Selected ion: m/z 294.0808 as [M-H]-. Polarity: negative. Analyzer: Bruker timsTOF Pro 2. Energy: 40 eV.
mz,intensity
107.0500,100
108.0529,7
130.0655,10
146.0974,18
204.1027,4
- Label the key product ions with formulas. 204.1027 C12H14NO2-, 146.0974 C10H12N-, 130.0655 C9H8N-, 107.0500 C7H7O-
- Assignment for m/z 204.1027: C12H14NO2-
- If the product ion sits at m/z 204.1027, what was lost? C2H2O2S
- Give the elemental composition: C14H17NO4S
- How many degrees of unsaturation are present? 7
- Which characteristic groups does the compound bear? carboxylic acid, amide, thioether, benzene ring
- What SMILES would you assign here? Cc1ccccc1OCC(=O)NC1(C(=O)O)CCSC1
- What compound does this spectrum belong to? 3-[2-(2-methylphenoxy)acetamido]thiolane-3-carboxylic acid
